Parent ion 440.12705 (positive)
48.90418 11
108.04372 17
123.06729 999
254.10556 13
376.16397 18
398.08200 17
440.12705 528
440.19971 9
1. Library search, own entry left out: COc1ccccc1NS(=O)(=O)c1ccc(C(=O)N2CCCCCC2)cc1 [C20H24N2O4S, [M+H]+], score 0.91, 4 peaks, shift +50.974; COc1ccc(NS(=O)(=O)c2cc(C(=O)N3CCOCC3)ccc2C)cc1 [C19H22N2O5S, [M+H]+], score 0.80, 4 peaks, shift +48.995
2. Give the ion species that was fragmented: [M+H]+
3. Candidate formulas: C22H21N3O5S (-1.0 ppm), C16H22N7O4PS (+1.4 ppm), C15H26F4NO5PS (-1.8 ppm); 125 CHNOPSFCl formulas within 5 ppm
4. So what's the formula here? C22H21N3O5S
5. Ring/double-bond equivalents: 14
6. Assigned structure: CCCN1C(=O)c2cc(S(=O)(=O)Nc3ccccc3OC)ccc2Oc2cccnc21
7. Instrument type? Orbitrap ID-X
8. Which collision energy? NCE 20
